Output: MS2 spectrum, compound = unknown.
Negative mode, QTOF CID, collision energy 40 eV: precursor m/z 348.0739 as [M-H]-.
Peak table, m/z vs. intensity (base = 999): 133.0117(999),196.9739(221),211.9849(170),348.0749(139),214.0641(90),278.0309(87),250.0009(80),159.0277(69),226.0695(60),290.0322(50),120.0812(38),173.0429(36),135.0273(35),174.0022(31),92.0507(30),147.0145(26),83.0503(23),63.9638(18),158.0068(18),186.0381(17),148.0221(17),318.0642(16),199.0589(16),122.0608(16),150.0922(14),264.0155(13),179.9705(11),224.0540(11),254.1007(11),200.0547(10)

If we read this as [M-H]-, the neutral should be 348.0739 + 1.0073 = 349.0812 Da.
Formula: C17H19NO3S2, +1.5 ppm, RDBE 9 (one of 96 candidates at 10 ppm).
My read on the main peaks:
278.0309 C13H12NO2S2-, loss of C4H6O
250.0009 C11H8NO2S2-, loss of C6H10O
211.9849 C8H6NO2S2-, loss of C9H12O
196.9739 C8H5O2S2-, loss of C9H13NO
133.0117 C8H5S-, loss of C9H13NO3S
Cleaved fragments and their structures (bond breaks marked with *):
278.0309 *C(NS(=O)(=O)c1csc2ccccc12)C1(*)CCC1
211.9849 *NS(=O)(=O)c1csc2ccccc12
196.9739 *S(=O)(=O)c1csc2ccccc12
133.0117 *c1csc2ccccc12
We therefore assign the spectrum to O=S(=O)(NC1C2CCOC2C12CCC2)c1csc2ccccc12, a compound of formula C17H19NO3S2.
